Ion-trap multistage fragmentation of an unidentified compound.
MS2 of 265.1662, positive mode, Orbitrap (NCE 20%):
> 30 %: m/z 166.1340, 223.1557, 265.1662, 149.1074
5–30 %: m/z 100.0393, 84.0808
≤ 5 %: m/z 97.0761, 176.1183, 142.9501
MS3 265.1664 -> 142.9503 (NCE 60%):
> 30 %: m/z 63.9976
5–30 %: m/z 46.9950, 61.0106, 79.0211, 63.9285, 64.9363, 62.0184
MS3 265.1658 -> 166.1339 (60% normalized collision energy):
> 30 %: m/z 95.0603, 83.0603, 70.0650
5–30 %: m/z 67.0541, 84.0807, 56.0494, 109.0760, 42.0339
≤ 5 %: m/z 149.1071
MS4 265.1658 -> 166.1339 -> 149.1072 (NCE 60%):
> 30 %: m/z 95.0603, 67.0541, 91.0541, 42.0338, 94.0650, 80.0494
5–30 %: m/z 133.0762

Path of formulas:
C13H21N4O2+ -(C4H5NO2)-> C9H16N3+ -(H3N)-> C9H13N2+
{"adduct": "[M+H]+", "formula": "C13H20N4O2", "smiles": "CC(=O)NCC(=O)N1CCCCC1c1ccnn1C"}
